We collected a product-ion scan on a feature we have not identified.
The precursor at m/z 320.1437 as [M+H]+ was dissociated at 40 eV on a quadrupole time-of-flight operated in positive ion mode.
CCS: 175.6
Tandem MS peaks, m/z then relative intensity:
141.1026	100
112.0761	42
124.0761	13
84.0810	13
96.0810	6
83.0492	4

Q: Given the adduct [M+H]+, what is the neutral mass? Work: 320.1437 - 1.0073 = 319.1364 Da.
Of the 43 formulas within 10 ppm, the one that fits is C16H21N3O2S (+3.1 ppm, RDBE 8).
Interpreting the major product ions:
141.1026 C7H13N2O+, loss of C9H9NOS
124.0761 C7H10NO+, loss of C9H12N2OS
112.0761 C6H10NO+, loss of C10H12N2OS
96.0810 C6H10N+, loss of C10H12N2O2S
84.0810 C5H10N+, loss of C11H12N2O2S
83.0492 C5H7O+, loss of C11H15N3OS
Possible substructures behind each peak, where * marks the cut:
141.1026 *CN1CC(C)C(C(N)=O)C1
96.0810 *CN1CC(*)C(C)C1
84.0810 *C1CN(*)CC1C
Solution: (3S,4S)-1-[2-(3,4-dihydro-2H-1,4-benzothiazin-4-yl)-2-oxoethyl]-4-methylpyrrolidine-3-carboxamide (C16H21N3O2S), SMILES CC1CN(CC(=O)N2CCSc3ccccc32)CC1C(N)=O.
